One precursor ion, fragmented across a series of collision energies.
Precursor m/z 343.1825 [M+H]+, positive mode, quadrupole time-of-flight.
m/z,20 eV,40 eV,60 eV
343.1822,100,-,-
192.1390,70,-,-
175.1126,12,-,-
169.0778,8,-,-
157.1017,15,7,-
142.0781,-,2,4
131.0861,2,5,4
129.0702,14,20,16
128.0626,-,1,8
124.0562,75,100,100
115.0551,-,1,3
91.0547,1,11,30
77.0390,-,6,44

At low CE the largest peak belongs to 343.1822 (C20H24FN2O2+); by high CE, 124.0562 (C7H7FN+) is largest.
Which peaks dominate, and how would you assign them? 157.1017 C12H13+, 129.0702 C10H9+, 124.0562 C7H7FN+, 91.0547 C7H7+, 77.0390 C6H5+. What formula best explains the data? C20H23FN2O2. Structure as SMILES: O=C(CNc1ccccc1F)NCC1(c2ccccc2)CCOCC1.
